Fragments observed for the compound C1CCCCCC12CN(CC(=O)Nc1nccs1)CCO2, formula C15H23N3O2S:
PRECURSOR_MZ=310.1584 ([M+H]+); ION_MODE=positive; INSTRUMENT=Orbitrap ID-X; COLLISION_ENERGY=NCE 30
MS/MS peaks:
> 30 %: m/z 182.1539 [C11H20NO+], 210.1488 [C12H20NO2+], 310.1584 [C15H24N3O2S+]
5–30 %: m/z 101.0167 [C3H5N2S+], 202.0644 [C7H12N3O2S+], 184.0539 [C7H10N3OS+], 156.0224 [C5H6N3OS+], 74.0600 [C3H8NO+], 209.1108, 109.1011 [C8H13+], 113.0167 [C4H5N2S+], 67.0542 [C5H7+], 141.0117 [C5H5N2OS+]
≤ 5 %: m/z 105.0335, 192.1381 [C12H18NO+], 86.0599 [C4H8NO+]
